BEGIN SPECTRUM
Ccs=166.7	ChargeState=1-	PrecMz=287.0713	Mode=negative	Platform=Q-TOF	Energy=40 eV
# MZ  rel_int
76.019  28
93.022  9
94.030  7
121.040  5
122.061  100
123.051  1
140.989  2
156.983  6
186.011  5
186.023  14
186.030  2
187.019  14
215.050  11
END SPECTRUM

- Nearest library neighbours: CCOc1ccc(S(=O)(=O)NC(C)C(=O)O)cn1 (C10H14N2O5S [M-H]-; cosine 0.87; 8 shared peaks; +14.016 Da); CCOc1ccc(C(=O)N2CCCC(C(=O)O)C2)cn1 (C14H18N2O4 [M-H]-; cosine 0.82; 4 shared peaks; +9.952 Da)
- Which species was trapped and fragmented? [M-H]-
- Candidate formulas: C8H17FN2O6S (-1.9 ppm), C11H16N2O5S (+2.0 ppm), C10H21ClO5S (-4.3 ppm), C17H9FN4 (-8.8 ppm), C11H17ClN4OS (-9.0 ppm); 53 CHNOPSFCl formulas within 10 ppm
- Proposed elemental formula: C11H16N2O5S
- Rings/DBs: 5
- Tentative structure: CCOc1ccc(S(=O)(=O)N(C)C(C)C(=O)O)cn1
